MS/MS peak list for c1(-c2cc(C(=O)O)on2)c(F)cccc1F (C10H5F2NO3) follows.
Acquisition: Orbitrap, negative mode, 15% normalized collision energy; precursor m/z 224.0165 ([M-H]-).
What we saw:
41.0028 <999>
160.0200 <300> = C9H3FNO-
65.9981 <133> = C3NO-
224.0163 <59> = C10H4F2NO3-
138.0157 <58>
